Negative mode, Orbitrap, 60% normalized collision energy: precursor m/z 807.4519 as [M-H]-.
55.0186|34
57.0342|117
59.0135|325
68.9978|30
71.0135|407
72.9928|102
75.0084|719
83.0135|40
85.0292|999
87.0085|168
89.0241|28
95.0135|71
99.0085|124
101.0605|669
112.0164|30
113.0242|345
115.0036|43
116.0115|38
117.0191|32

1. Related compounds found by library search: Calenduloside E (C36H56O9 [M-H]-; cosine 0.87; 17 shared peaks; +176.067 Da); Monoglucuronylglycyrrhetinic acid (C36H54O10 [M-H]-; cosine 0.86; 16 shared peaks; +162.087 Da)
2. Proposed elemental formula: C43H68O14
3. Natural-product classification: Terpenoids / Triterpenoids / Oleanane triterpenoids
4. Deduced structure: CCC(C)C(=O)OC1C(O)C2(COC(C)=O)C(O)CC3(C)C(=CCC4C5(C)CCC(OC6OC(C(=O)O)C(O)C(O)C6O)C(C)(CO)C5CCC43C)C2CC1(C)C
5. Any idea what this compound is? Gymnemic acid II
6. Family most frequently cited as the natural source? Apocynaceae
